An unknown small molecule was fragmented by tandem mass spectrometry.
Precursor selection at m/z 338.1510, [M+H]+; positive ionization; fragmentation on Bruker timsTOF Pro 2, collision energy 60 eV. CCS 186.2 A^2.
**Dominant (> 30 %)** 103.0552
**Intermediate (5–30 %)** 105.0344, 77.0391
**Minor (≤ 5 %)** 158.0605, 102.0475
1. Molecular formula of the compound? C19H19N3O3
2. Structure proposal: C(=O)(OC)C1CCCc2c1cnn2Cc1ncc(-c2ccccc2)o1
